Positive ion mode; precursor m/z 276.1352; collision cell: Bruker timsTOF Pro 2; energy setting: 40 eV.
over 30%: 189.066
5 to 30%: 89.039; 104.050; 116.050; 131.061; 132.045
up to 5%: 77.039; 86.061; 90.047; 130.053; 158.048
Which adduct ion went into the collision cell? [M+H]+
Give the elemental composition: C14H17N3O3
List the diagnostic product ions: 77.039 = phenyl
What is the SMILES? OCc1nc(-c2cccc(CN3CCOCC3)c2)no1
